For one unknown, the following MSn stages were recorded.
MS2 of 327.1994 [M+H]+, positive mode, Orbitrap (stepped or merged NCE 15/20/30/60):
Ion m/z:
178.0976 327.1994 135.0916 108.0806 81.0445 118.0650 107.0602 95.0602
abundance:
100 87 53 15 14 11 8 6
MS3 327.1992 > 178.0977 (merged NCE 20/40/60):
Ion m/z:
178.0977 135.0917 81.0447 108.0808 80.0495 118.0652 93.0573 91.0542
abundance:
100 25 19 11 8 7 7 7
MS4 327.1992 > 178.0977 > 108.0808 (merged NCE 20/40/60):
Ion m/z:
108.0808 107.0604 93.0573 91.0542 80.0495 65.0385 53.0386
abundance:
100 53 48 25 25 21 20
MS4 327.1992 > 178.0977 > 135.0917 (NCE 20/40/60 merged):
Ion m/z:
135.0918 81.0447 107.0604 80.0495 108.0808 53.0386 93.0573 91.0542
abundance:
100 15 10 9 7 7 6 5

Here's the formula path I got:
C16H25F2N4O+ -(C7H13F2N)-> C9H12N3O+ -(C2H2N2O)-> C7H10N+
C16H25F2N4O+ -(C7H13F2N)-> C9H12N3O+ -(CHNO)-> C8H11N2+
{"formula": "C16H24F2N4O", "smiles": "O=C(NCC1CCCCC1(F)F)N1CCC(c2cnc[nH]2)CC1"}
